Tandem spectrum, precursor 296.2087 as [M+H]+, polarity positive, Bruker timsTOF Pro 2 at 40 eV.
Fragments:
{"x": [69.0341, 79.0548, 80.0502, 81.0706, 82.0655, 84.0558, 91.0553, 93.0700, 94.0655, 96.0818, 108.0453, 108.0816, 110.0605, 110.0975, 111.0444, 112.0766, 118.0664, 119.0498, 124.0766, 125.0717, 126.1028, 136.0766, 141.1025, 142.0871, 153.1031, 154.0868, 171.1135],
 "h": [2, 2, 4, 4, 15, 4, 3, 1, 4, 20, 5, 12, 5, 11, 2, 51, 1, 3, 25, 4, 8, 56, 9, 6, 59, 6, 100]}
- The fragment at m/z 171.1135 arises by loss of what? C6H11N3
- Molecular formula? C14H25N5O2
- Equivalents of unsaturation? 5
- Name: 2-{3-hydroxy-1-[(5-methyl-4-propyl-4H-1,2,4-triazol-3-yl)methyl]piperidin-3-yl}acetamide
- Any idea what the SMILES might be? CCCn1c(C)nnc1CN1CCCC(O)(CC(N)=O)C1
